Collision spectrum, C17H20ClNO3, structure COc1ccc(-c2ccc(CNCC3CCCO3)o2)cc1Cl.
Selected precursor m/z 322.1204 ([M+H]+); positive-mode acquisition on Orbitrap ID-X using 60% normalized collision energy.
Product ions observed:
57.0699	9	C4H9+
115.0542	29
143.0491	20	C10H7O+
144.0811	5	C10H10N+
158.0725	42
171.0443	11	C11H7O2+
178.0181	68	C10H7ClO+
186.0673	5
193.0426	6
195.0587	8
206.0131	82	C11H7ClO2+
221.0366	100	C12H10ClO2+
249.0309	15	C13H10ClO3+
